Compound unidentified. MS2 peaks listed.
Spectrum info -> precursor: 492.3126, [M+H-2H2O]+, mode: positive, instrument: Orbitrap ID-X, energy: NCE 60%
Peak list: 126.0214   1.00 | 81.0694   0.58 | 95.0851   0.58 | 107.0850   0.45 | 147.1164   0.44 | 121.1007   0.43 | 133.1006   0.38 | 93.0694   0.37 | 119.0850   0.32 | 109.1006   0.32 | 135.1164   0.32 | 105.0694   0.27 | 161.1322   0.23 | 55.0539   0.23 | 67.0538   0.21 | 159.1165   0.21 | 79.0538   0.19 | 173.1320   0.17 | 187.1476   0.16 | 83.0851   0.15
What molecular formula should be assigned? C28H49NO6S
Tentative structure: CCC1C(O)C2C3CCC(C(C)CCC(=O)NCCS(=O)(=O)O)C3(C)CCC2C2(C)CCC(O)CC12
Which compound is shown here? Tauro-Obeticholic acid
